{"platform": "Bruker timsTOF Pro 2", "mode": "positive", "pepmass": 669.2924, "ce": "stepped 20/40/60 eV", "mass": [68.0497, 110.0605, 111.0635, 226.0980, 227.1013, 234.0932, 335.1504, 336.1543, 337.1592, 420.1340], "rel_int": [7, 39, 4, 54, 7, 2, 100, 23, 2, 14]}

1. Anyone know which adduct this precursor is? [2M+H]+
2. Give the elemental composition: C19H18N4O2
3. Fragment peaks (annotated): 335.1504 C19H19N4O2+, 226.0980 C13H12N3O+, 110.0605 C6H8NO+, 68.0497 C4H6N+
4. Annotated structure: c12ccccc1ccc(Cc1nnc(NCc3c(C)noc3C)o1)c2
